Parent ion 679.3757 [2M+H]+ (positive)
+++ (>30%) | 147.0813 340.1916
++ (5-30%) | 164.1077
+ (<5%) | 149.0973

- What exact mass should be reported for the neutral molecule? 339.1834
- So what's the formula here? C21H25NO3
- Functional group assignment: amide; benzene ring
- Proposed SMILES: CCCOc1cccc(CC(=O)NCCc2ccc3c(c2)CCO3)c1
- Which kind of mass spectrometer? Bruker timsTOF Pro 2
- Which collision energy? 40 eV
- CCS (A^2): 263.1
